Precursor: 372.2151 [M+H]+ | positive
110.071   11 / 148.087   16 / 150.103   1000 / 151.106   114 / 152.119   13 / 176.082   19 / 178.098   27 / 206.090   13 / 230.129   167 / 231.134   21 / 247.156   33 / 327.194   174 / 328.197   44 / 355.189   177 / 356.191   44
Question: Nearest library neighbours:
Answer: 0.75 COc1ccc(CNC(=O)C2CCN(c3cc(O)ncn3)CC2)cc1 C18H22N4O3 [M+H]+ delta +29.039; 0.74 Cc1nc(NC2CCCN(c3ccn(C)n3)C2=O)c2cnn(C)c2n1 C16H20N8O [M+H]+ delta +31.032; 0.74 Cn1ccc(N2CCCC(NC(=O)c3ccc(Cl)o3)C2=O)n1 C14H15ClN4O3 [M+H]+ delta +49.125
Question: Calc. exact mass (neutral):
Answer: 371.2070
Question: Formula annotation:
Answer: C18H25N7O2
Question: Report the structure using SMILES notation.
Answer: Cn1cc(N2CCCC(N3CCCC(c4cc(C(N)=O)[nH]n4)C3)C2=O)cn1
Question: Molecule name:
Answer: 3-[1'-(1-methyl-1H-pyrazol-4-yl)-2'-oxo-[1,3'-bipiperidin]-3-yl]-1H-pyrazole-5-carboxamide
Question: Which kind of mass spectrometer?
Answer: Bruker timsTOF Pro 2
Question: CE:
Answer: 40 eV
Question: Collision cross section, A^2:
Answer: 193.2
